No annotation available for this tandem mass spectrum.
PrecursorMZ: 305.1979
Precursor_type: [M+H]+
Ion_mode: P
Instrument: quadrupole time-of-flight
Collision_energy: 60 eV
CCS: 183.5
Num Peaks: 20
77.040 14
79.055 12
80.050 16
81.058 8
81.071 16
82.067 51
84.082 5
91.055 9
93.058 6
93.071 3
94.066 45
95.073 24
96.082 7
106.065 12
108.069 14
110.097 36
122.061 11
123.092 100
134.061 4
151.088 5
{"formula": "C16H24N4O2", "smiles": "O=C(NC1CCNC12CCC2)c1cnc(C2CCNCC2)o1"}
